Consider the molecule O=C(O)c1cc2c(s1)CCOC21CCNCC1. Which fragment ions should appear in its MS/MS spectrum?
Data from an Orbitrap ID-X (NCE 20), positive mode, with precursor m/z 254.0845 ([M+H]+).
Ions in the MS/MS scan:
BIG PEAKS (over 30%):
196.043 [C9H10NO2S+], 254.085 [C12H16NO3S+]
MID-SIZE PEAKS (5 to 30%):
44.049 [C2H6N+]
SMALL PEAKS (up to 5%):
155.016, 225.059 [C11H13O3S+]
